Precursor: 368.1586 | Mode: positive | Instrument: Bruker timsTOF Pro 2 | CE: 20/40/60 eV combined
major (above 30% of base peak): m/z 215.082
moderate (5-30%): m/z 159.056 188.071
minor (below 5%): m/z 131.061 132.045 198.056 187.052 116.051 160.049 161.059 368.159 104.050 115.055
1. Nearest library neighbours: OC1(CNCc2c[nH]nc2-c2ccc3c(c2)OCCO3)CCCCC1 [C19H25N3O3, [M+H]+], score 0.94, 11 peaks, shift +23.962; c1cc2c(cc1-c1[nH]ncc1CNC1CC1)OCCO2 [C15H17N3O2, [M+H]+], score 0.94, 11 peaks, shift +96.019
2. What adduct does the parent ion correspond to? [M+H]+
3. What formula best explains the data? C18H20F3N3O2
4. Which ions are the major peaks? 215.082 C12H11N2O2+; 131.061 C8H7N2+
5. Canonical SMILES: FC(F)(F)C1CCCN(Cc2c[nH]nc2-c2ccc3c(c2)OCCO3)C1
